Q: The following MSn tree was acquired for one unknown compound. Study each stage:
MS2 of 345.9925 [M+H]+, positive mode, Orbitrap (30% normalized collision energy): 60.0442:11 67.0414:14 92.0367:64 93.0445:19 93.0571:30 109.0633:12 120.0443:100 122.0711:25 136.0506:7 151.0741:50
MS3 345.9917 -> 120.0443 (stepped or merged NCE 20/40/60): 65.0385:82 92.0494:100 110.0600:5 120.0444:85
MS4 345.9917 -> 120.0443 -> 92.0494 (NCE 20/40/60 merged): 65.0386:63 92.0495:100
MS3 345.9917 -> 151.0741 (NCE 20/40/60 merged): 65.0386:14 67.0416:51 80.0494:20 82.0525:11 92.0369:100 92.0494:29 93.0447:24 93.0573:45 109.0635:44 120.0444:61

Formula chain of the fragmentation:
C13H11Cl3N3O2+ -(C6H2Cl3O)-> C7H9N3O+
Deduce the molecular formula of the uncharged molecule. C13H10Cl3N3O2. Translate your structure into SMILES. c1cc[nH]c1C=NNC(=O)COc1c(Cl)cc(Cl)cc1Cl.
